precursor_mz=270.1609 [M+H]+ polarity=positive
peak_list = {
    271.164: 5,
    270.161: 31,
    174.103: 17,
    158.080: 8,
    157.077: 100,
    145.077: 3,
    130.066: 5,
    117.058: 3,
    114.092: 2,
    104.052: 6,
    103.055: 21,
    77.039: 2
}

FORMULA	C16H19N3O
FRAGMENTS	174.103 C10H12N3+, 157.077 C10H9N2+
SMILES	O=C(NCc1ncc(-c2ccccc2)[nH]1)C1CCCC1
INSTRUMENT	Bruker timsTOF Pro 2
COLLISION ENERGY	20/40/60 eV combined
CCS	170.0
